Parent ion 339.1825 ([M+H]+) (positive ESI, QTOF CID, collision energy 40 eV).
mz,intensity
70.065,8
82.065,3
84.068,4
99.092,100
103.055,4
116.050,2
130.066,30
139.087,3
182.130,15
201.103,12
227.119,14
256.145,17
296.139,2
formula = C19H22N4O2
smiles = Cc1cc(CN2CCN(C(=O)CCc3ccc(C#N)cc3)CC2)no1
name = 4-(3-{4-[(5-methyl-1,2-oxazol-3-yl)methyl]piperazin-1-yl}-3-oxopropyl)benzonitrile
